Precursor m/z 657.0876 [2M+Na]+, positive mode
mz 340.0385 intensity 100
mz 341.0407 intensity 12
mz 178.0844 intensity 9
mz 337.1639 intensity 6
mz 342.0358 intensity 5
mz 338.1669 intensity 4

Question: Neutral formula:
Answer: C13H16ClNO4S
Question: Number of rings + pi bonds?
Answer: 6
Question: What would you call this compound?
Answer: 3-[1-(5-chlorothiophen-2-yl)-N-[(oxolan-2-yl)methyl]formamido]propanoic acid
Question: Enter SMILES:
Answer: O=C(O)CCN(CC1CCCO1)C(=O)c1ccc(Cl)s1
Question: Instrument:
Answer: Bruker timsTOF Pro 2
Question: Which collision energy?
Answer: stepped 20/40/60 eV
Question: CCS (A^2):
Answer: 239.2
